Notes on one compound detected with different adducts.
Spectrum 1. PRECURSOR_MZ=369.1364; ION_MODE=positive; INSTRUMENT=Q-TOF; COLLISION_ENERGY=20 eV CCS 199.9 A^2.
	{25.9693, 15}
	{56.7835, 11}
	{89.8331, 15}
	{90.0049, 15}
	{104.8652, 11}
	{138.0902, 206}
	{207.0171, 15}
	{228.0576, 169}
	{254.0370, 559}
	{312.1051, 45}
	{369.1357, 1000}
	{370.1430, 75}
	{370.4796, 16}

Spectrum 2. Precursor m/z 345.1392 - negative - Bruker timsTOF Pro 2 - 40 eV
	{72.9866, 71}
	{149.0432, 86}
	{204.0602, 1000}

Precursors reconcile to 346.1472 from 369.1364 as [M+Na]+, 346.1465 from 345.1392 as [M-H]-.
- What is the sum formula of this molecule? C17H22N4O2S
- What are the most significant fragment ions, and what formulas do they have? from the [M-H]- precursor, 204.0602 C10H10N3S-
- Tentative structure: Cc1cc(C)cc(-c2nnc(NC(=O)NCC3CCC(O)C3)s2)c1
